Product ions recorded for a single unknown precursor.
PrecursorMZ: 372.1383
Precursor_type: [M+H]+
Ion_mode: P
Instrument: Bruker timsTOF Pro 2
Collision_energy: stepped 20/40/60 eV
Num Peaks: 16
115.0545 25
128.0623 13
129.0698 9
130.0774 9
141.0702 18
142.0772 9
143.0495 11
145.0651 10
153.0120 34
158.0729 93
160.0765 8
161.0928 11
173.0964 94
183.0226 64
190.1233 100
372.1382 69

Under [M+H]+, neutral M equals 372.1383 - 1.0073 = 371.1310 Da.
Elemental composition C19H21N3O3S (+1.8 ppm, RDBE 11), picked from 96 formulas within 10 ppm.
Taking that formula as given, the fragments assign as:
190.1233 C12H16NO+, loss of C7H6N2O2S
183.0226 C7H7N2O2S+, loss of C12H15NO
173.0964 C12H13O+, loss of C7H9N3O2S
153.0120 C6H5N2OS+, loss of C13H17NO2
145.0651 C10H9O+, loss of C9H13N3O2S
143.0495 C10H7O+, loss of C9H15N3O2S
141.0702 C11H9+, loss of C8H13N3O3S
128.0623 C10H8+, loss of C9H14N3O3S
115.0545 C9H7+, loss of C10H15N3O3S
Fragment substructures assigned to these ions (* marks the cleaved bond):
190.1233 *N1Cc2ccc(OC)cc2C2(CC2)C1
183.0226 *C(=O)Nc1nc2c(s1)COCC2
173.0964 *Cc1ccc(OC)cc1C1(C*)CC1
153.0120 *Nc1nc2c(s1)COCC2
Assigned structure COc1ccc2c(c1)C1(CC1)CN(C(=O)Nc1nc3c(s1)COCC3)C2; molecular formula C19H21N3O3S.
